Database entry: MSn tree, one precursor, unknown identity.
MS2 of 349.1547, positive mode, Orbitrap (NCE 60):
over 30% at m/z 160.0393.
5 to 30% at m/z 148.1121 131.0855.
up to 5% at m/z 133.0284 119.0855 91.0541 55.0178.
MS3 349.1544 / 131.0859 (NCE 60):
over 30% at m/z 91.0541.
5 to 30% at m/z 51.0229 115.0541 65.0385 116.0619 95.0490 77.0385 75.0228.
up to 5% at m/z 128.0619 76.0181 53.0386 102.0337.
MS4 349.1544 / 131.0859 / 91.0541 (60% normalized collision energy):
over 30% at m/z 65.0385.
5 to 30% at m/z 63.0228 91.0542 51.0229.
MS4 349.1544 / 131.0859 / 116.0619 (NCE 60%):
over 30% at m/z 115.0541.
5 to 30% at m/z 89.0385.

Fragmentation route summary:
C21H21N2O3+, minus C11H10N2O3 gives C10H11+, minus C3H4 gives C7H7+
C21H21N2O3+, minus C11H10N2O3 gives C10H11+, minus CH3 gives C9H8+
ADDUCT	[M+H]+
FORMULA	C21H20N2O3
SMILES	CC1CN(C(=O)CCN2C(=O)c3ccccc3C2=O)Cc2ccccc21
